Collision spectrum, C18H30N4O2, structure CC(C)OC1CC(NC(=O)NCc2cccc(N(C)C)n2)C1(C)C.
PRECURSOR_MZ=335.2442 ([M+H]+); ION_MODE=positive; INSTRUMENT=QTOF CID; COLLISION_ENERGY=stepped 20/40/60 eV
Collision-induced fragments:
81.0698 4
94.0652 32
106.0653 34
120.0685 8
135.0922 100
152.1187 32
178.0981 81
335.2445 63
Collision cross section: 189.7
